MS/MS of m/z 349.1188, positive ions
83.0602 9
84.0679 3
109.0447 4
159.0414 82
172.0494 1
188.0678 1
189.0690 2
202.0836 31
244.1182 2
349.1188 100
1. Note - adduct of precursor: [M+H]+
2. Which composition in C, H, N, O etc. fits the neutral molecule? C15H19F3N2O2S
3. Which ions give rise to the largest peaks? 202.0836 C10H11F3N+; 159.0414 C8H6F3+; 109.0447 C7H6F+; 84.0679 C4H8N2+; 83.0602 C4H7N2+
4. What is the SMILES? c1(C(F)(F)F)cccc(CN2CCN(S(=O)(=O)C3CC3)CC2)c1
5. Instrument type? Orbitrap ID-X
6. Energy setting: NCE 15/20/45/60 merged
